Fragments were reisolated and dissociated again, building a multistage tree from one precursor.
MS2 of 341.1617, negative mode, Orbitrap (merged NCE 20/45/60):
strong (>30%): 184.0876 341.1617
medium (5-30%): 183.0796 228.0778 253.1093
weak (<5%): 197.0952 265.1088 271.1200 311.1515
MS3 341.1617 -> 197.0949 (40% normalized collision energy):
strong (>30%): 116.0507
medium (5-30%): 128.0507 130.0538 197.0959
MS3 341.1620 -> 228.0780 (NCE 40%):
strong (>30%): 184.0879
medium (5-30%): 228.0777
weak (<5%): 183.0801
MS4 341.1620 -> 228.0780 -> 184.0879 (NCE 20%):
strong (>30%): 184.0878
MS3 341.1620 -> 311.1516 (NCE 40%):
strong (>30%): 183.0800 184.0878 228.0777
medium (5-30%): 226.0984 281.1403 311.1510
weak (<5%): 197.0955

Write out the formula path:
C18H21N4O3- -(C6H11NO)-> C12H10N3O2- -(CO2)-> C11H10N3-
C18H21N4O3- -(CH2O)-> C17H19N4O2-
Which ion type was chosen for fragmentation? [M-H]-. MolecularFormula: C18H22N4O3. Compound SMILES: O=C(c1ccc(-c2n[nH]c(C3CC3)n2)cc1)N1CCOCC1CCO.
